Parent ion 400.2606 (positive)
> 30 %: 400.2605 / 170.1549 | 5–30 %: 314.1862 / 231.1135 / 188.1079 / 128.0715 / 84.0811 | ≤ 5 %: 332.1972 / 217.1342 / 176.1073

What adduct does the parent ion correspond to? [M+H]+
Which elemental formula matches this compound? C23H33N3O3
Translate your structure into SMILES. CCOc1cccc2[nH]cc(CCNC(=O)N3CCC(OC4CCCC4)CC3)c12
Instrument: Bruker timsTOF Pro 2
Which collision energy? 20 eV
CCS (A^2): 198.0
